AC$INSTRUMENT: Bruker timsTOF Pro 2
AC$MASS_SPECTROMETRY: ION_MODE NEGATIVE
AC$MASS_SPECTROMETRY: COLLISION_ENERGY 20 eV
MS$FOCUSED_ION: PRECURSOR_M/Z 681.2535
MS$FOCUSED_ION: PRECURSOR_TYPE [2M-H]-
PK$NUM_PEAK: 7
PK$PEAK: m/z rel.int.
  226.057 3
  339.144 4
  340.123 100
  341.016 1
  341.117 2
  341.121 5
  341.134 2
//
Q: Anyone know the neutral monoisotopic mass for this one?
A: 341.1297
Q: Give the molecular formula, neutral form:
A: C16H23NO5S
